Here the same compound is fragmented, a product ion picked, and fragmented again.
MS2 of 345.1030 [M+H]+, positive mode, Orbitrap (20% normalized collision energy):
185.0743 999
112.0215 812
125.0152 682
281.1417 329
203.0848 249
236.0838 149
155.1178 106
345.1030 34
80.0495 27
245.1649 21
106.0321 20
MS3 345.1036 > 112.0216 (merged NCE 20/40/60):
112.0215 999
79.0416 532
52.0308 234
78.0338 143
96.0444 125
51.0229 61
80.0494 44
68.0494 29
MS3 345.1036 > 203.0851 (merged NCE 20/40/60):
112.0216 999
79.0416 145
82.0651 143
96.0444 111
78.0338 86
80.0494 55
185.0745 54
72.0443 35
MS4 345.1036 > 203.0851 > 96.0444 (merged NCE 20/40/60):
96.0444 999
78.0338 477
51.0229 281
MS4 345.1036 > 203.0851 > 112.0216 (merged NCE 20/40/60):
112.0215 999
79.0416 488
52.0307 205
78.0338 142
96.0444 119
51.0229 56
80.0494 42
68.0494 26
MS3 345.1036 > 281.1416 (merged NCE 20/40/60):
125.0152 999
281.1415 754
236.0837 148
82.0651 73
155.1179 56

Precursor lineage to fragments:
C15H22ClN2O3S+ -(C10H16ClNO3)-> C5H6NS+
C15H22ClN2O3S+ -(C7H7ClO)-> C8H15N2O2S+ -(C3H9NOS)-> C5H6NO+
C15H22ClN2O3S+ -(C7H7ClO)-> C8H15N2O2S+ -(C3H9NO2)-> C5H6NS+
Formula:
C15H21ClN2O3S
Structure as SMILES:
CN(C)C(=O)C1CCN(S(=O)(=O)Cc2ccc(Cl)cc2)CC1
